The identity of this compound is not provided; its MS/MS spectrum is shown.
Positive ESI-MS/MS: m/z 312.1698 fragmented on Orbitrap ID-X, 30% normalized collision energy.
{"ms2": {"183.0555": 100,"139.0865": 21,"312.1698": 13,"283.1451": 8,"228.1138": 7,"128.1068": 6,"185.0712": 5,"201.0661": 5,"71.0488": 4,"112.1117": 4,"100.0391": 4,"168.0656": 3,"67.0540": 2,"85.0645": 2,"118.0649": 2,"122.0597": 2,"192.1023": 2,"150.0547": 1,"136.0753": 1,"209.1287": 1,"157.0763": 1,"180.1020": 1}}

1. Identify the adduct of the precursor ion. [M+H]+
2. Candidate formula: C18H21N3O2
3. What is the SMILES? CCN(CC1CCCO1)C(=O)c1cnc(-c2ccccc2)nc1
